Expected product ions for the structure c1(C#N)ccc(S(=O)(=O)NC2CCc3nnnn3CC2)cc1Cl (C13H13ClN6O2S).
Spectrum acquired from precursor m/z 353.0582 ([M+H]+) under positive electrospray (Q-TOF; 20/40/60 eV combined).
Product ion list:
67.055: 5
81.045: 5
82.066: 3
92.050: 5
94.066: 14
95.061: 5
100.019: 23
109.076: 23
110.084: 16
135.995: 65
154.006: 4
164.001: 38
199.957: 17
216.984: 7
282.010: 5
310.042: 34
353.059: 100
